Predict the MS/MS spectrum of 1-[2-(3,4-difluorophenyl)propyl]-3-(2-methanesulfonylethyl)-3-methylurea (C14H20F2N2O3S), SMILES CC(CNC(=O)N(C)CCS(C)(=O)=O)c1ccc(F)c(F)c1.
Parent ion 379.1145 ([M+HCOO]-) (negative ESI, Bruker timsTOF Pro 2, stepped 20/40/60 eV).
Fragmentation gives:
"73.040","31" C2H5N2O-
"141.052","5"
"227.101","100" C11H13F2N2O-
"333.107","4" C14H19F2N2O3S-
